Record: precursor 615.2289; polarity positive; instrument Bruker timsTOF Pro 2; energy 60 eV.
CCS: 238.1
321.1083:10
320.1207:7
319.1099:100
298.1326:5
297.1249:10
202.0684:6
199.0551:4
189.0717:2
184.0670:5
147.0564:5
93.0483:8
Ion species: [2M+Na]+. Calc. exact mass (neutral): 296.1195. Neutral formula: C14H20N2O3S. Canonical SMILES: O=C(NC1(CCO)CCOC1)c1cnc(CC2CC2)s1.
